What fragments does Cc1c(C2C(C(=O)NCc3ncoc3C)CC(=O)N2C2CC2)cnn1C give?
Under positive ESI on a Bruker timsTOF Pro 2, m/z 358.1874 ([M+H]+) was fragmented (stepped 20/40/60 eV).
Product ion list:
94.0655 18
96.0447 23
109.0759 4
122.0604 10
133.0769 22
135.0923 31
147.0921 4
149.0713 8
150.0559 72
161.0719 23
163.0870 5
164.1188 15
175.1232 7
190.0982 9
206.0930 9
218.1299 18
220.1443 7
246.1248 100
262.1196 19
301.1304 27
CCS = 187.6
